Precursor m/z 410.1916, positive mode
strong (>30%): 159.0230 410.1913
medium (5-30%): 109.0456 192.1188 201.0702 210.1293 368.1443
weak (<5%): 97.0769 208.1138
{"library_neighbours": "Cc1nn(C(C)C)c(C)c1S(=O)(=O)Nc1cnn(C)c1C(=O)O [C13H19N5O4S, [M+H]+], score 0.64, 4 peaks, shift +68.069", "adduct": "[M+H]+", "candidate_formulas": "C20H28FN3O3S (+1.9 ppm), C12H24F5N7O3 (-4.3 ppm), C20H31ClF3NS (+6.2 ppm); 105 CHNOPSFCl formulas within 10 ppm", "formula": "C20H28FN3O3S", "precursor_ion": "C20H29FN3O3S+", "rdbe": "8", "groups": "alcohol, sulfonamide, benzene ring, pyrrolidine, pyrazole, aryl fluoride", "smiles": "Cc1nn(C(C)C)c(C)c1S(=O)(=O)N1CCC(CO)(Cc2ccc(F)cc2)C1", "instrument": "Bruker timsTOF Pro 2", "collision_energy": "20/40/60 eV combined", "ccs": "190.8"}
